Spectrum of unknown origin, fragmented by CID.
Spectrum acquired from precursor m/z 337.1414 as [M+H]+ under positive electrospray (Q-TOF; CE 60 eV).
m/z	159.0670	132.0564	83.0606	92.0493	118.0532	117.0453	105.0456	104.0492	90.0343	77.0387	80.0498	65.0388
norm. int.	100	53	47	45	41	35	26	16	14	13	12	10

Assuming [M+H]+, subtracting the adduct gives 337.1414 - 1.0073 = 336.1341 Da for the neutral.
Taking C17H16N6O2 from the 68 candidates at 10 ppm (+1.9 ppm error, RDBE 13).
So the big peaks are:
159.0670 C8H7N4+, loss of C9H10N2O2
118.0532 C7H6N2+, loss of C10H11N4O2
117.0453 C7H5N2+, loss of C10H12N4O2
105.0456 C6H5N2+, loss of C11H12N4O2
83.0606 C4H7N2+, loss of C13H10N4O2
77.0387 C6H5+, loss of C11H12N6O2; phenyl
The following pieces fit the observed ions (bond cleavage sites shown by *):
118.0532 *c1n[nH]c2ccccc12
117.0453 *c1n[nH]c2ccccc12
We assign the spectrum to 3-{5-[3-(3-cyclopropyl-1,2,4-oxadiazol-5-yl)propyl]-1,2,4-oxadiazol-3-yl}-1H-indazole, formula C17H16N6O2, SMILES c1ccc2c(-c3noc(CCCc4nc(C5CC5)no4)n3)n[nH]c2c1.
